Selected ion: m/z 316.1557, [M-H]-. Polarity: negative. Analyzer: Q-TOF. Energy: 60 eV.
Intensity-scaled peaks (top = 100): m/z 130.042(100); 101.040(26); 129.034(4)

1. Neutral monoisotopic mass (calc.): 317.1627
2. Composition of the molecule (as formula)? C18H23NO4
3. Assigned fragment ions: 130.042 C9H6O-, 129.034 C9H5O-, 101.040 C8H5-
4. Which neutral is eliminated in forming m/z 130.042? C9H16NO3
5. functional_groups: carboxylic acid; tertiary amine; benzene ring; furan
6. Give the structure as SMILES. CC(C)C1CN(Cc2ccc3oc(C(=O)O)cc3c2)CCCO1
